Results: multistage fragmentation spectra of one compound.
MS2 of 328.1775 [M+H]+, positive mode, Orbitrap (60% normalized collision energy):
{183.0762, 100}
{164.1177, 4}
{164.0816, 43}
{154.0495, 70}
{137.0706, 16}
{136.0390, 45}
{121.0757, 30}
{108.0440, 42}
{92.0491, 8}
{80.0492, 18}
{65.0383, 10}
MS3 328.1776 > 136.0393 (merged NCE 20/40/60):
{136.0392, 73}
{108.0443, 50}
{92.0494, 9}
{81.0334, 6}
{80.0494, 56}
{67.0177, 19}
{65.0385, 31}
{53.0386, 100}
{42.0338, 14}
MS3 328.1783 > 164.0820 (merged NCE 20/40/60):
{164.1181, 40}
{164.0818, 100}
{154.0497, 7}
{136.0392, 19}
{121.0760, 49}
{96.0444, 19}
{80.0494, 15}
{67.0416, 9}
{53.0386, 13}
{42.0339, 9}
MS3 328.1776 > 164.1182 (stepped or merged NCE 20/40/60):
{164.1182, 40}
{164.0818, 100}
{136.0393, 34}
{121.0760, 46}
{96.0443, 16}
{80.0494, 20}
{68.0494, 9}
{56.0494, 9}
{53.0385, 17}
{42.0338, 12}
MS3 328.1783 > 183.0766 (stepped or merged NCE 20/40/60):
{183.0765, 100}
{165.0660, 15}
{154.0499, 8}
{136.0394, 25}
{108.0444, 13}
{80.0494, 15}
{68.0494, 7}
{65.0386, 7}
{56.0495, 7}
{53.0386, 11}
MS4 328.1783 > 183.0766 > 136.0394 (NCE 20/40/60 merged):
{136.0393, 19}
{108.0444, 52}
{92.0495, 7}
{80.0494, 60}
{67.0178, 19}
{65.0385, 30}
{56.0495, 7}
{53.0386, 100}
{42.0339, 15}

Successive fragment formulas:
C17H22N5O2+ -(C10H16N4)-> C7H6NO2+
C17H22N5O2+ -(C9H12N2O)-> C8H10N3O+
C17H22N5O2+ -(C8H8N2O2)-> C9H14N3+
Formula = C17H21N5O2
Smiles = c1cccc(N2CCN(C(=O)c3c(C)c(C)nn(C)c3=O)CC2)n1
